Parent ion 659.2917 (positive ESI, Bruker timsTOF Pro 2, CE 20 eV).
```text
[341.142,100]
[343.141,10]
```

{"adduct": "[2M+Na]+", "formula": "C16H22N4OS", "rdbe": "8"}
